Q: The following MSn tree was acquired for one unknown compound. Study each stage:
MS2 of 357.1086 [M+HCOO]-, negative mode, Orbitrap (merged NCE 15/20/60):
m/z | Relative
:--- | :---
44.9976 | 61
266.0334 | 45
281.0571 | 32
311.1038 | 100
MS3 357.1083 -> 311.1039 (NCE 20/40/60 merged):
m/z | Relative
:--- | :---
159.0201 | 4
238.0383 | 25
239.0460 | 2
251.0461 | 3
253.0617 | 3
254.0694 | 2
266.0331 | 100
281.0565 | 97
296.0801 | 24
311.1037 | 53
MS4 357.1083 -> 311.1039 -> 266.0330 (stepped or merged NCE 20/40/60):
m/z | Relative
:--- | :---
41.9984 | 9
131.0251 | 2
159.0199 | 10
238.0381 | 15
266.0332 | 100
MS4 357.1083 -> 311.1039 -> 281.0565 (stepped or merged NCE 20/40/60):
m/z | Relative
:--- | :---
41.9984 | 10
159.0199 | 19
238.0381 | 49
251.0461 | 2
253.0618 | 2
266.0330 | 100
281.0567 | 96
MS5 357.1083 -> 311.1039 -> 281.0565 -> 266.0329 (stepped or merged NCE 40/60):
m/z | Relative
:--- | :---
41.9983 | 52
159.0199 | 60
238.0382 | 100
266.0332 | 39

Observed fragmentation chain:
C18H17N2O6- -(CH2O2)-> C17H15N2O4- -(C3H9)-> C14H6N2O4-
C18H17N2O6- -(CH2O2)-> C17H15N2O4- -(C2H6)-> C15H9N2O4- -(CH3)-> C14H6N2O4-
Assigned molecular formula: C17H16N2O4
Name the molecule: N-[2-(3,4-dimethoxyphenyl)-1,3-benzoxazol-6-yl]acetamide
Which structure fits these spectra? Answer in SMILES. COc1ccc(-c2nc3ccc(NC(C)=O)cc3o2)cc1OC
